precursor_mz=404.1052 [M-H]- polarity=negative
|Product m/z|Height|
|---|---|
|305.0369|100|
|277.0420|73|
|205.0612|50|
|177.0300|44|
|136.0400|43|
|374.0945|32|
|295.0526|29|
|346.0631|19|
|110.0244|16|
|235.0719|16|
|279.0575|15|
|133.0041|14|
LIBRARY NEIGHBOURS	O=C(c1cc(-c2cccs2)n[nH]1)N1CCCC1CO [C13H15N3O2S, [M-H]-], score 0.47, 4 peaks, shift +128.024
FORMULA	C19H17F2N3O5
FRAGMENTS	374.0945 C18H14F2N3O4-, 235.0719 C11H11N2O4-, 205.0612 C10H9N2O3-, 177.0300 C8H5N2O3-, 136.0400 C7H6NO2-, 133.0041 C6HN2O2-, 110.0244 C5H4NO2-
SMILES	CC1COC2Cn3cc(C(=O)NCc4ccc(F)cc4F)c(=O)c(O)c3C(=O)N12
NAME	Cabotegravir
INSTRUMENT	Orbitrap ID-X
COLLISION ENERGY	45% (normalized)
